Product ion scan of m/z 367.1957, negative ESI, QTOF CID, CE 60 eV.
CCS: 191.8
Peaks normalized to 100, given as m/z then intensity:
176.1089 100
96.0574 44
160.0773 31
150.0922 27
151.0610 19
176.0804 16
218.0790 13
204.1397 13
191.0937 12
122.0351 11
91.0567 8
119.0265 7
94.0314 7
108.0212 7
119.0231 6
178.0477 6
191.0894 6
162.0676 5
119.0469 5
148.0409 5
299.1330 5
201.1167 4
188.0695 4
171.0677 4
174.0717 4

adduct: [M-H]-
candidate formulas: C19H30FN2O2P (+0.2 ppm), C21H28N4S (-1.3 ppm), C18H26F2N4O2 (+1.6 ppm), C17H34ClFN2OS (-9.4 ppm); 49 CHNOPSFCl formulas within 10 ppm
formula: C18H26F2N4O2
fragments: 176.0804 C9H10N3O-, 151.0610 C6H7N4O-, 122.0351 C5H4N3O-
smiles: CC1CC(NC(=O)C2CC(F)(F)CCC2(C)C)C(=O)N1c1cnn(C)c1
